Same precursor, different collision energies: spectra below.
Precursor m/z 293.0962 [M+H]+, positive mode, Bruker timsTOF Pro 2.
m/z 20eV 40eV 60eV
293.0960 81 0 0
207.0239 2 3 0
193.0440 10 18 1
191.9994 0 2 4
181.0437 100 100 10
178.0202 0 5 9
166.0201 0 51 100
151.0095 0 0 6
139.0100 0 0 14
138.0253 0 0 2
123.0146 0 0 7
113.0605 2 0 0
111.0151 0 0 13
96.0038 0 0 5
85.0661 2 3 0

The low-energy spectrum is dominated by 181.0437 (C8H9N2OS+), the high-energy spectrum by 166.0201 (C7H6N2OS+).
What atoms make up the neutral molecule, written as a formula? C14H16N2O3S
Putative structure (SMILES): COc1cccc2sc(NC(=O)C3CCCOC3)nc12
Compound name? N-(4-methoxy-1,3-benzothiazol-2-yl)oxane-3-carboxamide
